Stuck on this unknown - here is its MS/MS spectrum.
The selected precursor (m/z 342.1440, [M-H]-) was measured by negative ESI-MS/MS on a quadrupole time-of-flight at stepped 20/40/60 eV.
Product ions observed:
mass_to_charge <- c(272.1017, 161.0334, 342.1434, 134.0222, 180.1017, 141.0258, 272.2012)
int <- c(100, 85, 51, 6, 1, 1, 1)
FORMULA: C16H20F3N3O2
SMILES: CCCC(=O)N1CCCCC1C(=O)Nc1cc(C(F)(F)F)ccn1
